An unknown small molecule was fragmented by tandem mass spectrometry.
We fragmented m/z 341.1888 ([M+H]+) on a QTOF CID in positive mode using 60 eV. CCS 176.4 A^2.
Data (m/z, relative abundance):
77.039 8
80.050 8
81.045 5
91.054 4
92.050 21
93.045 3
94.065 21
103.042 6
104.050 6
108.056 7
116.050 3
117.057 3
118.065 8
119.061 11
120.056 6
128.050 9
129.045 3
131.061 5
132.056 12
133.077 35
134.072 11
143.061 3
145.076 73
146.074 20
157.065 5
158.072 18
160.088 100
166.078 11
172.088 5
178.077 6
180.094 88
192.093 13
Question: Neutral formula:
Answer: C18H21FN6
Question: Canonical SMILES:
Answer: Cn1c(CNCC2CC(F)CN2c2cccnn2)nc2ccccc21
